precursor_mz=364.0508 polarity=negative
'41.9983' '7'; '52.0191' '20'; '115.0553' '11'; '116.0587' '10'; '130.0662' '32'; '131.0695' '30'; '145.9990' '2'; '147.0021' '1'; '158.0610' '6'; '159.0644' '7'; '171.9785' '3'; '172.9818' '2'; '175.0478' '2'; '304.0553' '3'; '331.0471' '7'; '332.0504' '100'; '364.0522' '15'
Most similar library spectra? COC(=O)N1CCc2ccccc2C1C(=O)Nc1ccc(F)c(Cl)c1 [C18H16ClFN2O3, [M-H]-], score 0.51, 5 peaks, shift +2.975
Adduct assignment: [M+Cl]-
Formula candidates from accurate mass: C10H20ClN3O5S (+0.5 ppm), C14H14F3N3OS (+1.3 ppm), C10H13FN7O3P (+3.8 ppm), C17H13F2N3S (+4.8 ppm); 37 CHNOPSFCl formulas within 5 ppm
Predicted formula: C14H14F3N3OS
Precursor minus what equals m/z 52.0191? C11H12ClF3N2OS
Substructure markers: 41.9983 = cyanate
What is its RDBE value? 8
Top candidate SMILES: O=C(NCCn1nc(C(F)(F)F)cc1C1CC1)c1ccsc1
Instrument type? Orbitrap ID-X, MSn scans merged into one pseudo-MS2
Collision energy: stepped or merged NCE 15/20/40/60
